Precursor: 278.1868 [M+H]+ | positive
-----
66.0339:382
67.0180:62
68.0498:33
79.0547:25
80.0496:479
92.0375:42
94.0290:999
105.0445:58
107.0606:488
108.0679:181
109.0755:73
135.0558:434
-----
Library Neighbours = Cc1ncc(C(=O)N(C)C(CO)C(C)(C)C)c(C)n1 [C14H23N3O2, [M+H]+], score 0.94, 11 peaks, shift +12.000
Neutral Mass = 277.1790
Formula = C15H23N3O2
Fragments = 107.0606 C6H7N2+; 94.0290 C5H4NO+; 80.0496 C5H6N+
Smiles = Cc1ncc(C(=O)NCC2CCOC2C(C)C)c(C)n1
Name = 2,4-dimethyl-N-{[(2R,3R)-2-(propan-2-yl)oxolan-3-yl]methyl}pyrimidine-5-carboxamide
Instrument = Bruker timsTOF Pro 2
Collision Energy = 60 eV
Ccs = 170.4
